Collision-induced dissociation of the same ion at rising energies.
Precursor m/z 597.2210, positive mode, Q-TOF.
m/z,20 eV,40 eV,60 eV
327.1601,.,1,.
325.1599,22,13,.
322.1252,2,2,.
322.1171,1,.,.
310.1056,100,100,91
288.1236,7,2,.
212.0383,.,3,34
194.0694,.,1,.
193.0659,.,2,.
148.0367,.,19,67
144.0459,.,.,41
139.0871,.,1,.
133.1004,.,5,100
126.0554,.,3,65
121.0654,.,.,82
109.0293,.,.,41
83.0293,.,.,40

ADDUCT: [2M+Na]+
FRAGMENTS: 310.1056 C16H17NNaO4+; 148.0367 C6H7NNaO2+; 144.0459 C9H6NO+; 126.0554 C6H8NO2+; 121.0654 C8H9O+; 109.0293 C6H5O2+
FORMULA: C16H17NO4
SMILES: Cc1cccc(C(CC(=O)O)NC(=O)c2ccc(C)o2)c1
